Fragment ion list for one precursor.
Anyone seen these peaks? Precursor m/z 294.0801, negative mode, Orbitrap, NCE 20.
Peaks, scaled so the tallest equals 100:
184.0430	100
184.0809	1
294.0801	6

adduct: [M-H]-
formula: C14H17NO4S
smiles: Cc1ccc(S(=O)(=O)NC2C=CC(C(=O)O)C2)cc1C
